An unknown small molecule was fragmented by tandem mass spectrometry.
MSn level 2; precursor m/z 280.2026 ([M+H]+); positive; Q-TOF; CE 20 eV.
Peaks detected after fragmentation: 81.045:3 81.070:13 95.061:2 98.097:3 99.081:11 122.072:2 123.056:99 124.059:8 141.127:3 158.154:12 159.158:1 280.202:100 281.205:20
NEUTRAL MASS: 279.1947
PRECURSOR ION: C15H26N3O2+
FORMULA: C15H25N3O2
RDBE: 5
GROUPS: amide, imidazole
SMILES: CC(C)OC1CC(NC(=O)CCc2c[nH]cn2)C1(C)C
